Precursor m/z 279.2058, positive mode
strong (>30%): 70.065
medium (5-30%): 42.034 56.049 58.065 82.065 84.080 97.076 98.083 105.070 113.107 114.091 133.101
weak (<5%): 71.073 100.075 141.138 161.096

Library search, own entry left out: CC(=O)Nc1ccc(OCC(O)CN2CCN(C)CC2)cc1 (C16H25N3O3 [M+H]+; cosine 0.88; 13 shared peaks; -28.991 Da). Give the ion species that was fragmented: [M+H]+. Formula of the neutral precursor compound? C16H26N2O2. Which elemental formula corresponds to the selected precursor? C16H27N2O2+. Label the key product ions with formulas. 113.107 C6H13N2+, 105.070 C8H9+, 98.083 C5H10N2+, 70.065 C4H8N+, 58.065 C3H8N+. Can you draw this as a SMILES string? O(CC(O)CN1CCN(C)CC1)c1cccc(C)c1C. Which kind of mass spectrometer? Orbitrap ID-X. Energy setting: NCE 60.
